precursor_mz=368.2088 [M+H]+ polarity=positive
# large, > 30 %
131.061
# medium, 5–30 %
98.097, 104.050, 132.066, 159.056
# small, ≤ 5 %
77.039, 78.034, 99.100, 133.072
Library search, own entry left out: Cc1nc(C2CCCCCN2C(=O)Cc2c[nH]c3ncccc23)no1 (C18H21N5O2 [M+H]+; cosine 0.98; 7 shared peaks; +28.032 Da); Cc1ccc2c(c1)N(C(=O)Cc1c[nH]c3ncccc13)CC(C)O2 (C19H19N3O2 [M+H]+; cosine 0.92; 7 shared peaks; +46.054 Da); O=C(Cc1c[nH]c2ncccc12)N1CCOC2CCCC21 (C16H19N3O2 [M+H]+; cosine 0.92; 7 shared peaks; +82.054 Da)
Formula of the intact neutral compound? C20H25N5O2
Key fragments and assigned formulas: 159.056 C9H7N2O+, 131.061 C8H7N2+, 104.050 C7H6N+, 98.097 C6H12N+
Resolved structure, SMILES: CC(C)c1nc(C2CCCCCN2C(=O)Cc2c[nH]c3ncccc23)no1
MS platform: Bruker timsTOF Pro 2
CE: 60 eV
Collision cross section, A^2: 197.4
